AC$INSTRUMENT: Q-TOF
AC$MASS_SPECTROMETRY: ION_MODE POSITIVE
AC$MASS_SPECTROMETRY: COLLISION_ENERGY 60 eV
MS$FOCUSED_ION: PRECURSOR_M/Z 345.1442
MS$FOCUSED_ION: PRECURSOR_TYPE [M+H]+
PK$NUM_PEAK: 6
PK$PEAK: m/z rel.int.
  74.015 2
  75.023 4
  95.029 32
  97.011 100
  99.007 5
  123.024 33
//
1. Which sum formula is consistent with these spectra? C19H21FN2OS
2. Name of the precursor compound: N-{6-azaspiro[2.5]octan-1-yl}-4-fluoro-N-[(thiophen-3-yl)methyl]benzamide
3. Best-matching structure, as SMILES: O=C(c1ccc(F)cc1)N(Cc1ccsc1)C1CC12CCNCC2
